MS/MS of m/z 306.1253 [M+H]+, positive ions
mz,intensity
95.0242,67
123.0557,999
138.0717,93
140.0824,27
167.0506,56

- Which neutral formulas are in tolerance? C15H16FN3O3 (+1.5 ppm), C9H22Cl2FN5O (-1.7 ppm), C12H21Cl2N5 (+2.0 ppm), C11H15N9S (+3.0 ppm), C23H15N (-8.0 ppm); 41 CHNOPSFCl formulas within 10 ppm
- what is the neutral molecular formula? C15H16FN3O3
- Which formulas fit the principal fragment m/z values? 167.0506 C9H8FO2+; 138.0717 C8H9FN+; 123.0557 C6H7N2O+; 95.0242 C4H3N2O+
- Functional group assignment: carboxylic acid; amide; benzene ring; pyrazole; aryl fluoride
- Propose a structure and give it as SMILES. CCn1cc(C(=O)NC(C(=O)O)c2ccc(F)c(C)c2)cn1
- Instrument: Bruker timsTOF Pro 2
- Which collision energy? 20 eV
- Collision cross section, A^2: 171.8
